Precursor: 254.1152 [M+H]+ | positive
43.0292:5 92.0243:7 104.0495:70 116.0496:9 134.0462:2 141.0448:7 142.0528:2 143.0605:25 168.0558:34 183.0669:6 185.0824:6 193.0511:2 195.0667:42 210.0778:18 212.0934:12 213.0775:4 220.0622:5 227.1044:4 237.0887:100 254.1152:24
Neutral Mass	253.1076
Candidate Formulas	C12H11N7 (+1.3 ppm), C9H20FN3S2 (-1.4 ppm), C11H15F4NO (-4.2 ppm); 9 CHNOPSFCl formulas within 5 ppm
Formula	C12H11N7
Fragments	237.0887 C12H9N6+, 220.0622 C12H6N5+
Neutral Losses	H3N (ammonia) to 237.0887
Name	triamterene
Smiles	Nc1nc(N)c2nc(-c3ccccc3)c(N)nc2n1
Instrument	Orbitrap ID-X
Collision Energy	60% (normalized)
